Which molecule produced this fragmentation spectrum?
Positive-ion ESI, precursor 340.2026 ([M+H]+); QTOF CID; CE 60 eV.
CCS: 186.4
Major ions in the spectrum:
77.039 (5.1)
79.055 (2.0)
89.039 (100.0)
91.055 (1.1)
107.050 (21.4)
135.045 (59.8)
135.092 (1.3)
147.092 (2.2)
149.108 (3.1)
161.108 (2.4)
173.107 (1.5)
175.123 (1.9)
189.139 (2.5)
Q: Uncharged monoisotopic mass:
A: 339.1947
Q: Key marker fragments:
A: 77.039 = phenyl
Q: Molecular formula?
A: C20H25N3O2
Q: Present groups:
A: amide, alcohol, benzene ring, piperidine, imidazole
Q: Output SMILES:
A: O=C(c1cccc(CO)c1)N1CCCC(c2ncc3n2CCCC3)C1
